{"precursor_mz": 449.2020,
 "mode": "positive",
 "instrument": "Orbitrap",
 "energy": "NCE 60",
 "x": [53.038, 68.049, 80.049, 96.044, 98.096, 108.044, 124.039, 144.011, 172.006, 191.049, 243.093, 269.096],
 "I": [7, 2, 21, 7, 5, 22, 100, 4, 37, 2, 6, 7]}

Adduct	[M+H]+
Formula	C22H29FN4O3S
Smiles	CC1CCN(S(=O)(=O)c2cc(C(=O)N3CCN(c4ccccc4F)CC3)n(C)c2)CC1
Name	1-(2-FLUOROPHENYL)-4-{1-METHYL-4-[(4-METHYLPIPERIDIN-1-YL)SULFONYL]-1H-PYRROLE-2-CARBONYL}PIPERAZINE
